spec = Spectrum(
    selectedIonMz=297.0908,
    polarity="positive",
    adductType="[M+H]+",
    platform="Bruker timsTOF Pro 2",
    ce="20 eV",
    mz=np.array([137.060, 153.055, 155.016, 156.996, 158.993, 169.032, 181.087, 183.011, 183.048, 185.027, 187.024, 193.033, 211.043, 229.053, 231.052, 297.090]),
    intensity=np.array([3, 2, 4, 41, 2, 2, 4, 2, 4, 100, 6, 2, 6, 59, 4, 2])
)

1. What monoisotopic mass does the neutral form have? 296.0831
2. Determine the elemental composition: C13H16N2O4S
3. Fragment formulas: 229.053 C10H13O4S+, 211.043 C10H11O3S+, 185.027 C8H9O3S+, 183.048 C9H11O2S+, 155.016 C7H7O2S+, 137.060 C8H9O2+
4. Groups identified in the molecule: benzene ring, imidazole
5. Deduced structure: c1(OCC)ccc(S(=O)(=O)n2ccnc2)c(OCC)c1
